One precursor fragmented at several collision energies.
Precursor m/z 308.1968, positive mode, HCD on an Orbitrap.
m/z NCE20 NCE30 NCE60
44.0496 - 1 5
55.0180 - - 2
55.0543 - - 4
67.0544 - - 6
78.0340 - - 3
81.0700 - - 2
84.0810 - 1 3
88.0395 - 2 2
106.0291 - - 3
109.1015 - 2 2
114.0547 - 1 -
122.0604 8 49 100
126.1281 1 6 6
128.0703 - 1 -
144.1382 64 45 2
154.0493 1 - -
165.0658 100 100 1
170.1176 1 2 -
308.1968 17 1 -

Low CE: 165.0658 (C8H9N2O2+) most intense. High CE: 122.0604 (C7H8NO+) most intense.
Adduct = [M+H]+
Fragments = 165.0658 C8H9N2O2+; 144.1382 C8H18NO+; 122.0604 C7H8NO+
Formula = C16H25N3O3
Smiles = COc1ccc(CNC(=O)N2CCC(O)CC(C)(C)C2)nc1
